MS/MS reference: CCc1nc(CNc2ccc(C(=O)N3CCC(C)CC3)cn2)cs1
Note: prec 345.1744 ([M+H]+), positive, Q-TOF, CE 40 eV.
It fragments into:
DOMINANT (30-100%): 126.0377 [C6H8NS+] | INTERMEDIATE (5-30%): 70.9951	246.0695 [C12H12N3OS+] | MINOR (0-5%): 121.0401 [C6H5N2O+]	155.0858
CCS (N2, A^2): 189.6
